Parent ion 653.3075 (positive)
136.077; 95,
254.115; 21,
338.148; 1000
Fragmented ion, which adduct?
[2M+Na]+
Determine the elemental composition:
C17H21N3O3
Assign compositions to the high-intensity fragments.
338.148 C17H21N3NaO3+, 136.077 C8H10NO+
Determine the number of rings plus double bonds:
9
Annotation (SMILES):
COc1ccccc1C(NC(=O)C1CCCC1)c1noc(C)n1
Instrument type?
Bruker timsTOF Pro 2
Collision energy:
20/40/60 eV combined
Collision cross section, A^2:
259.5
